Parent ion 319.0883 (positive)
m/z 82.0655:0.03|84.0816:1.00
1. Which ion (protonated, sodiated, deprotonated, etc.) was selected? [M+H]+
2. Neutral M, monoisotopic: 318.0805
3. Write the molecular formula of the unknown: C13H19ClN2O3S
4. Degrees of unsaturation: 5
5. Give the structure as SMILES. COc1ccc(S(=O)(=O)N(C)C2CCNCC2)cc1Cl
6. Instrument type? Bruker timsTOF Pro 2
7. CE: 40 eV
8. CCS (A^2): 172.9
